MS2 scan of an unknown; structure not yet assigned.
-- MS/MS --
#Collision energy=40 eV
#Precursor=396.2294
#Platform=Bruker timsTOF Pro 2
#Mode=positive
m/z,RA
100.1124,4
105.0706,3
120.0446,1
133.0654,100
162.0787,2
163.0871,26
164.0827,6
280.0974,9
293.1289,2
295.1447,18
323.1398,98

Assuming [M+H]+, what neutral mass results? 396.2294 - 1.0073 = 395.2221 Da.
With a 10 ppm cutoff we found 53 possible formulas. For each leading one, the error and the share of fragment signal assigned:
C16H29N9OS +1.4 ppm, 100%
C23H29N3O3 +3.1 ppm, 100%
C18H30ClN7O +5.3 ppm, 100%
C17H30N7O2P +5.7 ppm, 100%
Coverage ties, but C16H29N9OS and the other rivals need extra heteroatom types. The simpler C23H29N3O3 is right (+3.1 ppm; RDBE 11).
Annotated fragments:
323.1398 C19H19N2O3+, loss of diethylamine (C4H11N)
295.1447 C18H19N2O2+, loss of C5H11NO
280.0974 C17H14NO3+, loss of C6H16N2
163.0871 C9H11N2O+, loss of C14H19NO2
133.0654 C9H9O+, loss of C14H21N3O2
100.1124 C6H14N+, loss of C17H16N2O3
Pieces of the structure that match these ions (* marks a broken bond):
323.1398 *CCNC(=O)c1ccc(NC(=O)C2OCCc3ccccc32)cc1
280.0974 *C(=O)c1ccc(NC(=O)C2OCCc3ccccc32)cc1
163.0871 *CCNC(=O)c1ccc(N*)cc1
133.0654 *C1OCCc2ccccc21
Correct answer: c1cc(C(=O)NCCN(CC)CC)ccc1NC(=O)C1OCCc2ccccc21 with formula C23H29N3O3
